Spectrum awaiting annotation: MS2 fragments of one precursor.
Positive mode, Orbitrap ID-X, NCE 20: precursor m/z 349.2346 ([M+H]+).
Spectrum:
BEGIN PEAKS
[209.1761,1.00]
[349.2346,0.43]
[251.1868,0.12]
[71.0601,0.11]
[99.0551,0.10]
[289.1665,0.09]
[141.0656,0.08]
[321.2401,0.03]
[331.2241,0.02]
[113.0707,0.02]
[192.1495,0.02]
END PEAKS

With [M+H]+ as the ion type, we get M = 349.2346 - 1.0073 = 348.2273.
Accurate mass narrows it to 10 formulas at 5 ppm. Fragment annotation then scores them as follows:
C17H28N6O2 -0.1 ppm, 100%
C12H29ClN10 +2.3 ppm, 88%
C14H29FN6O3 -3.4 ppm, 91%
C15H33N4O3P -4.9 ppm, 83%
Final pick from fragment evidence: C17H28N6O2, at -0.1 ppm, RDBE 7.
Annotated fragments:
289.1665 C15H21N4O2+, loss of C2H8N2
251.1868 C13H23N4O+, loss of C4H6N2O
209.1761 C11H21N4+, loss of C6H8N2O2
99.0551 C4H7N2O+, loss of C13H22N4O
71.0601 C3H7N2+, loss of C14H22N4O2
Conclusion: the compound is CCCCCn1nc(C)c(C=NNC(=O)CC2NCCNC2=O)c1C, formula C17H28N6O2.
